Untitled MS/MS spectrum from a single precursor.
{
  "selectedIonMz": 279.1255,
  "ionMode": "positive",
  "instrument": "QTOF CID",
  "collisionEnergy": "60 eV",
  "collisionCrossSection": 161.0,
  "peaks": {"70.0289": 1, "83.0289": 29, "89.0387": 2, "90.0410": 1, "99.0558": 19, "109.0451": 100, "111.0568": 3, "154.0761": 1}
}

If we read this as [M+H]+, the neutral should be 279.1255 - 1.0073 = 278.1182 Da.
At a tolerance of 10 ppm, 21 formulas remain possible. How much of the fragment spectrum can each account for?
C13H15FN4O2 +1.1 ppm, 100%
C10H16F2N4O3 -3.0 ppm, 99%
C8H16ClFN8 +4.2 ppm, 96%
C11H20FN2O3P -4.8 ppm, 99%
C11H14F4N4 +9.9 ppm, 85%
Tie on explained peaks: C13H15FN4O2 vs C10H16F2N4O3. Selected C13H15FN4O2 at +1.1 ppm, RDBE 8.
Explaining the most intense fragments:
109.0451 C7H6F+, loss of C6H10N4O2; fluorobenzyl
99.0558 C4H7N2O+, loss of C9H9FN2O
Substructure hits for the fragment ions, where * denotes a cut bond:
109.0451 *Cc1ccccc1F
99.0558 *Cc1nc(C)no1
With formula C13H15FN4O2, the structure that explains the spectrum is Cc1noc(CCNC(=O)NCc2ccccc2F)n1.
